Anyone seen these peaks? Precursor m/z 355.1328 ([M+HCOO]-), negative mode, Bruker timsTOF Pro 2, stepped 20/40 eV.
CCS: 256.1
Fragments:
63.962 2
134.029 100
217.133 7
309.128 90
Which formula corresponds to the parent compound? C15H22N2O3S. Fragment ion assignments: 309.128 C15H21N2O3S-, 217.133 C13H17N2O-, 134.029 C4H8NO2S-. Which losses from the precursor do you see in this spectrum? CH2O2 (formic acid from the adduct) to 309.128. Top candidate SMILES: CCc1ccc(C(C)NC(=O)N2CCS(=O)(=O)CC2)cc1.
